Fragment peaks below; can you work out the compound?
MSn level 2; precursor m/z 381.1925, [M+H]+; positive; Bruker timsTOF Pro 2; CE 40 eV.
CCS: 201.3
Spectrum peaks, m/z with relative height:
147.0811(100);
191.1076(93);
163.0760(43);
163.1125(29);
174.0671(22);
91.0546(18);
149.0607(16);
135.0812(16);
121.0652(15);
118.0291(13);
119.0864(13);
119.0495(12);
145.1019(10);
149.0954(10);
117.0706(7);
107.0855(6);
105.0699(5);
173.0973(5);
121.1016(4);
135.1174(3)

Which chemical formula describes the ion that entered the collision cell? C21H25N4O3+. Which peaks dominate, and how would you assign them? 191.1076 C12H15O2+; 174.0671 C9H8N3O+; 163.1125 C11H15O+; 163.0760 C10H11O2+; 149.0607 C9H9O2+; 147.0811 C10H11O+; 135.0812 C9H11O+; 91.0546 C7H7+. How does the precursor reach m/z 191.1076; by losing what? C9H10N4O. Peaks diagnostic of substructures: 91.0546 = benzyl/tropylium. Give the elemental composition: C21H24N4O3. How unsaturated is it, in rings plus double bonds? 12. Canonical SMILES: CCOc1cc2c(cc1CNC(=O)c1ccc3c(c1)nnn3CC)OC(C)C2.
